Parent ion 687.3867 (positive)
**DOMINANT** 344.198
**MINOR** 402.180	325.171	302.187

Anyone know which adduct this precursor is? [2M+H]+. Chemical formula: C19H25N3O3. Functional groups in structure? amide; lactam; benzene ring; piperazine. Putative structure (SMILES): CC1(C)CNC(=O)CN1C(=O)CCC1CN(C(C)=O)c2ccccc21. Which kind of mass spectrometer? Bruker timsTOF Pro 2. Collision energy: 20 eV. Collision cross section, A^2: 247.2.
